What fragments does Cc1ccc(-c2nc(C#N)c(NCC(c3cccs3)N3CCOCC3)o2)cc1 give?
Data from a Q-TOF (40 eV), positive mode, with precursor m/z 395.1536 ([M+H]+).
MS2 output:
peak 88.0764 I=17; peak 104.0502 I=14; peak 109.0114 I=63; peak 119.0504 I=8; peak 121.0114 I=12; peak 136.0223 I=100; peak 148.0224 I=52; peak 155.0612 I=17; peak 162.0016 I=6; peak 163.0334 I=37; peak 183.0561 I=17; peak 191.0285 I=17.
Collision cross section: 198.7
